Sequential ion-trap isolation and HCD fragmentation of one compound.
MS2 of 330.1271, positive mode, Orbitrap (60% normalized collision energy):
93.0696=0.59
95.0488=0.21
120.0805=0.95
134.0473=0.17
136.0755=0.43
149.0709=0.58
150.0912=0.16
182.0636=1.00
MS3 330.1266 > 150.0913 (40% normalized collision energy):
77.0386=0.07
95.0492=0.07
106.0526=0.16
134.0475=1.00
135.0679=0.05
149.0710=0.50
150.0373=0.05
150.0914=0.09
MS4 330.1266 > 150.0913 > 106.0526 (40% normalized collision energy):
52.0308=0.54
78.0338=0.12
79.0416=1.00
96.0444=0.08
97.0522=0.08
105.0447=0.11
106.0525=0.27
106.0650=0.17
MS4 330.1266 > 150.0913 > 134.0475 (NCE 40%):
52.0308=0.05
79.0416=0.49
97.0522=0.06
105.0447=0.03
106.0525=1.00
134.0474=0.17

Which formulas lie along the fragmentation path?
C17H20N3O2S+ -(C8H8N2OS)-> C9H12NO+
Ionization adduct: [M+H]+. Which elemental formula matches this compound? C17H19N3O2S. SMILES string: c1c(OC)ccc2nc(SCc3ncc(C)c(OC)c3C)[nH]c12. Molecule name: Ufiprazole.
